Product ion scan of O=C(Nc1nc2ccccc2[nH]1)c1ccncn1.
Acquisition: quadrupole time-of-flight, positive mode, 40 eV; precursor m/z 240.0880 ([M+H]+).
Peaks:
30-100%:
160.0517 [C8H6N3O+]
5-30%:
81.0461 [C4H5N2+] 132.0565 [C7H6N3+]
0-5%:
79.0301 [C4H3N2+] 92.0505 105.0457 117.0455 [C7H5N2+]
Ion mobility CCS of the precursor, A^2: 151.5
